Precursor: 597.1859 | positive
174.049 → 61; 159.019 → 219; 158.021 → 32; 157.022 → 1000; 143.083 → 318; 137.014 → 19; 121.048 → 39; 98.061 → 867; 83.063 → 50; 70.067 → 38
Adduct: [2M+H]+
Formula: C14H16ClFN2O2
Groups: amide, lactam, benzene ring, aryl fluoride, aryl chloride
Smiles: CC(NC(=O)C1CCCC(=O)N1)c1cc(Cl)ccc1F
Name: (2R)-N-[(1R)-1-(5-chloro-2-fluorophenyl)ethyl]-6-oxopiperidine-2-carboxamide
Instrument: Bruker timsTOF Pro 2
Collision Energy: 60 eV
Ccs: 226.8
